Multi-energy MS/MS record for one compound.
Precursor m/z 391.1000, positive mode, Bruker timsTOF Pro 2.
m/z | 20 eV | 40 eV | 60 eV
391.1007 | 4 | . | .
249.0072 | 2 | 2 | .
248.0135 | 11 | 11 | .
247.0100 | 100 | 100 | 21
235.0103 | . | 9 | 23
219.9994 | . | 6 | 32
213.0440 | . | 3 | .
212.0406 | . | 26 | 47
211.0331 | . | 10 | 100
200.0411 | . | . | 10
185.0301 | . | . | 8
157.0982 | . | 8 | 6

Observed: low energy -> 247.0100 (C12H8ClN2S+) base peak; high energy -> 211.0331 (C12H7N2S+) base peak.
{"adduct": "[M+H]+", "fragments": "247.0100 C12H8ClN2S+, 235.0103 C11H8ClN2S+, 212.0406 C12H8N2S+, 211.0331 C12H7N2S+, 200.0411 C11H8N2S+", "formula": "C18H19ClN4O2S", "smiles": "CNC(=O)C1CN(Cc2c(-c3ccc(Cl)cc3)nc3sccn23)CCO1"}
